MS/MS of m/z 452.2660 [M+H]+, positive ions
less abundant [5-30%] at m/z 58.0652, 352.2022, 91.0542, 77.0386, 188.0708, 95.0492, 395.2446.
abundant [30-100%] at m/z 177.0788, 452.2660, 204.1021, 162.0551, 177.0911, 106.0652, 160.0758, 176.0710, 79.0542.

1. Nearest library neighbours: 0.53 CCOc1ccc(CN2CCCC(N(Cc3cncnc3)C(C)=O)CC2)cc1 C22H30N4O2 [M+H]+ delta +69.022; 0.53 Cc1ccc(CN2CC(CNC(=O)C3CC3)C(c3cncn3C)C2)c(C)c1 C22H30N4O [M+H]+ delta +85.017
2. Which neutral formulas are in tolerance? C22H42FNO3S2 (-0.6 ppm), C25H33N5O3 (+0.9 ppm), C19H35F2N5O5 (-4.2 ppm); 38 CHNOPSFCl formulas within 5 ppm
3. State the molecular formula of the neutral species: C25H33N5O3
4. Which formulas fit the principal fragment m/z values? 204.1021 C12H14NO2+; 177.0788 C10H11NO2+; 162.0551 C9H8NO2+
5. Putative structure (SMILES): c12cc(OC)c(OC)cc1CC(C)N(C(=O)NC)N=C2c1ccc(N2CCN(C)CC2)cc1
6. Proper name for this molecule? (rac)-BAY1238097
7. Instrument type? Orbitrap ID-X, MSn scans merged into one pseudo-MS2
8. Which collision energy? merged NCE 20/40/45/60
